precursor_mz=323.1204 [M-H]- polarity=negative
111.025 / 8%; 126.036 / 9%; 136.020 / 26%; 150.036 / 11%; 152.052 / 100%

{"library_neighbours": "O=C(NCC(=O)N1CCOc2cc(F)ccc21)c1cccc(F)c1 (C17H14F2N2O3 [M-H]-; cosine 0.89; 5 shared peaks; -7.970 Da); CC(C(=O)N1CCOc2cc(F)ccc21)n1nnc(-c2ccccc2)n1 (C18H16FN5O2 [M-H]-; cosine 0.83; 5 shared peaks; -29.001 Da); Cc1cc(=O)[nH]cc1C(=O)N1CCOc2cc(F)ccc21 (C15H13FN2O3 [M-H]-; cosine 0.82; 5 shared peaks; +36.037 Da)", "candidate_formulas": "C10H19F2N6O2P (+0.5 ppm), C19H17FN2O2 (+0.8 ppm), C14H17F5N2O (+4.9 ppm); 48 CHNOPSFCl formulas within 10 ppm", "formula": "C19H17FN2O2", "fragments": "152.052 C8H7FNO-; 150.036 C8H5FNO-; 136.020 C7H3FNO-; 126.036 C6H5FNO-; 111.025 C6H4FO-", "groups": "amide, benzene ring, indole, aryl fluoride", "smiles": "Cc1cccc2[nH]cc(CC(=O)N3CCOc4ccc(F)cc43)c12", "instrument": "Bruker timsTOF Pro 2", "collision_energy": "40 eV", "ccs": "172.1"}
